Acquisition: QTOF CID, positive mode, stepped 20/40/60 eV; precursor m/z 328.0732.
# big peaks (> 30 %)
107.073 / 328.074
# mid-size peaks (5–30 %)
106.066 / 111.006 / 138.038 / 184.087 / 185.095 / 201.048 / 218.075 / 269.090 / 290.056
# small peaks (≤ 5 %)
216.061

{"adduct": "[M+H]+", "formula": "C14H12F3N3OS", "smiles": "Cc1cc(Sc2ncccn2)ccc1NC(=O)CC(F)(F)F"}
